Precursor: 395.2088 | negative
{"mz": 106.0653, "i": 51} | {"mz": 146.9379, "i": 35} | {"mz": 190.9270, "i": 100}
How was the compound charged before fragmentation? [M-H]-
Exact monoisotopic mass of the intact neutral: 396.2161
What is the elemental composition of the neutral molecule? C22H28N4O3
Instrument: Orbitrap ID-X
Which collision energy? NCE 20%
